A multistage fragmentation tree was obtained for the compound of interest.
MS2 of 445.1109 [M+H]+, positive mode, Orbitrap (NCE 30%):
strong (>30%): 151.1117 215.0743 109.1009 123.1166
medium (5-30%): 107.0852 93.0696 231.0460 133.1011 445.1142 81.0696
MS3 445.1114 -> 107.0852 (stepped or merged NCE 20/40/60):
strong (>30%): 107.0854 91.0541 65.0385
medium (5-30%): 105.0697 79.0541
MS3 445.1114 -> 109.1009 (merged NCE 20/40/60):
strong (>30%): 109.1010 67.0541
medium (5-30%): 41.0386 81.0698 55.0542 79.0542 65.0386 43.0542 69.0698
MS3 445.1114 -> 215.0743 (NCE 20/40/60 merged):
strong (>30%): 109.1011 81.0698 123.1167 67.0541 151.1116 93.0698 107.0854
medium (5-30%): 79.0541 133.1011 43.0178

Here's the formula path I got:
C20H27Cl2N2O3S+ -(C12H16Cl2N2O3S)-> C8H11+
C20H27Cl2N2O3S+ -(C12H14Cl2N2O3S)-> C8H13+
C20H27Cl2N2O3S+ -(C10H12Cl2N2)-> C10H15O3S+
- State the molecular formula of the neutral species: C20H26Cl2N2O3S
- SMILES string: CC1(C)C2CCC1(CS(=O)(=O)N1CCN(c3cc(Cl)ccc3Cl)CC1)C(=O)C2
